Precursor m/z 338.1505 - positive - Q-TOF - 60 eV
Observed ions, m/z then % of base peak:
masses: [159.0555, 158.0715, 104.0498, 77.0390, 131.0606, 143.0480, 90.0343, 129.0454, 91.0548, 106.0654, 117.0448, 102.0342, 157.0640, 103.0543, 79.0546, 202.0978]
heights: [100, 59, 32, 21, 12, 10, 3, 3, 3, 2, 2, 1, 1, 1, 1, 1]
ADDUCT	[M+H]+
PRECURSOR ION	C19H20N3O3+
FRAGMENTS	159.0555 C9H7N2O+, 158.0715 C9H8N3+, 104.0498 C7H6N+
DIAGNOSTIC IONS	91.0548 = benzyl/tropylium, 77.0390 = phenyl
FORMULA	C19H19N3O3
SMILES	Cn1nc(C(=O)N2CCOc3ccccc3C2CO)c2ccccc21
NAME	[4-(1-methyl-1H-indazole-3-carbonyl)-2,3,4,5-tetrahydro-1,4-benzoxazepin-5-yl]methanol
